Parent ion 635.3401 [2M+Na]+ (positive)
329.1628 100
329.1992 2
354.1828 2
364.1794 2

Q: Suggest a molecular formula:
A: C17H23FN2O2
Q: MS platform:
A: Bruker timsTOF Pro 2
Q: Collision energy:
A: 20 eV
Q: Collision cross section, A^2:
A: 254.6
